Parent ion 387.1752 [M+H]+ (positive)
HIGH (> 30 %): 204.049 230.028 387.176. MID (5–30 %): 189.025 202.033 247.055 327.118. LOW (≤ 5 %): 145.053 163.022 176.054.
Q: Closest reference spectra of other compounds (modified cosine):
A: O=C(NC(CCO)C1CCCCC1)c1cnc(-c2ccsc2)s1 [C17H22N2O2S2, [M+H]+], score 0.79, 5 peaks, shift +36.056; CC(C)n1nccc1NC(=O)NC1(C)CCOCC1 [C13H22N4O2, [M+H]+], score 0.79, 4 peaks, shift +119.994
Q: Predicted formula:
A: C21H26N2O3S
Q: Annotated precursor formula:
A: C21H27N2O3S+
Q: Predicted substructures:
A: amide, benzene ring, thiazole
Q: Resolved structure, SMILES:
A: C1COc2ccc(-c3ncc(C(=O)NC4CCC(OC(C)C)CC4)s3)cc21
Q: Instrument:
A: Bruker timsTOF Pro 2
Q: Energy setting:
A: 20/40/60 eV combined
